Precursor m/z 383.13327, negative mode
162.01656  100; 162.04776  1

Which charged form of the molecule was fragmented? [M-H]-
State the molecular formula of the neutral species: C17H19F3N4O3
Assigned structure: CC1Cc2c(C(=O)NCCOc3ncccc3C(F)(F)F)n[nH]c2C(C)O1
Instrument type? Orbitrap ID-X
CE: NCE 15%
